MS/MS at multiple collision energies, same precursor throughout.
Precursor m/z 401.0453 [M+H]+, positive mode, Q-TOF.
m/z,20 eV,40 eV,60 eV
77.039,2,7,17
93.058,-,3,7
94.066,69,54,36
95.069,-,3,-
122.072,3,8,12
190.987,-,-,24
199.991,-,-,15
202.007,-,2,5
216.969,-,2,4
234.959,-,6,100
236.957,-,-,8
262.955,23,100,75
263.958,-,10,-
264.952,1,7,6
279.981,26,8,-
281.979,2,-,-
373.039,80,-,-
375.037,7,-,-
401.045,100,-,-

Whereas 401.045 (C16H13ClF3N4OS+) is the most intense fragment under gentle conditions, 234.959 (C9H3ClF3S+) prevails under harsh ones.
formula	C16H12ClF3N4OS
smiles	O=C(NC1CCc2[nH]nnc2C1)c1sc2cc(C(F)(F)F)ccc2c1Cl
name	3-chloro-N-(4,5,6,7-tetrahydro-1H-1,2,3-benzotriazol-5-yl)-6-(trifluoromethyl)-1-benzothiophene-2-carboxamide
